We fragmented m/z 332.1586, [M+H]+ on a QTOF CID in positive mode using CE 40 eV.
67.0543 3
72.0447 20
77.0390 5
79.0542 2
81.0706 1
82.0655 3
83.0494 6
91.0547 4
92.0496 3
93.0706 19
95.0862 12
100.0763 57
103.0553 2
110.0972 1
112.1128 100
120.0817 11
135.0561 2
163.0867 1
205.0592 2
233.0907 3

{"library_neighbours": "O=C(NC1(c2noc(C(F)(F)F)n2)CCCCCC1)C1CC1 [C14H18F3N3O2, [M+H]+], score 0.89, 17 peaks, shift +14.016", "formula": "C15H20F3N3O2", "fragments": "233.0907 C10H12F3N2O+, 112.1128 C7H14N+, 100.0763 C5H10NO+, 95.0862 C7H11+, 91.0547 C7H7+, 83.0494 C5H7O+, 72.0447 C3H6NO+, 67.0543 C5H7+", "rdbe": "6", "smiles": "O=C(NC1(c2noc(C(F)(F)F)n2)CCCCCC1)C1CCC1"}
